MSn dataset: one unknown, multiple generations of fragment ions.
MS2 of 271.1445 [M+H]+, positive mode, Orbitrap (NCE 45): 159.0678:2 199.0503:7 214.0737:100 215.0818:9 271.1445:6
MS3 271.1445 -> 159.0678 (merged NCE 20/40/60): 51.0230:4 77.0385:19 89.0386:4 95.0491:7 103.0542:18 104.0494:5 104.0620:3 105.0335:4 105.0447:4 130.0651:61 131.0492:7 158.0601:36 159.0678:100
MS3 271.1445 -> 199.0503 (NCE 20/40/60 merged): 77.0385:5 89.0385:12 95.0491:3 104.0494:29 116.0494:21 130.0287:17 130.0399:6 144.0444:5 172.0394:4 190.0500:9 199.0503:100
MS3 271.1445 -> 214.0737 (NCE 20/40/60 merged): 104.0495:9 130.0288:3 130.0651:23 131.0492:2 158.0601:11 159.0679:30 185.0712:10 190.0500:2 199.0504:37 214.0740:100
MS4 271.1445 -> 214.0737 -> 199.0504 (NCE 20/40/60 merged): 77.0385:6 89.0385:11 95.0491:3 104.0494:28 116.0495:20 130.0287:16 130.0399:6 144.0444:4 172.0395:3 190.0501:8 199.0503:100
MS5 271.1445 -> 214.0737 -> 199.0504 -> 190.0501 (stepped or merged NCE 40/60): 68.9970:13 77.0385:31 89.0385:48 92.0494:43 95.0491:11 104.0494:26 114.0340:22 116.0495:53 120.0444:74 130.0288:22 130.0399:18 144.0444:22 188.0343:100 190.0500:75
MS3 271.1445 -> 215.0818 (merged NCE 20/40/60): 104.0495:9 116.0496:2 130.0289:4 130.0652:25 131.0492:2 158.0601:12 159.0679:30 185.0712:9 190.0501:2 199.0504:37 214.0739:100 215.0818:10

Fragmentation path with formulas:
C16H19N2O2+ -(C6H10NO)-> C10H9NO+
C16H19N2O2+ -(C5H12)-> C11H7N2O2+
C16H19N2O2+ -(C4H9)-> C12H10N2O2+ -(CH3)-> C11H7N2O2+
C16H19N2O2+ -(C4H8)-> C12H11N2O2+
formula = C16H18N2O2
name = Quinolactacin A
smiles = CCC(C)C1NC(=O)c2c1n(C)c1ccccc1c2=O
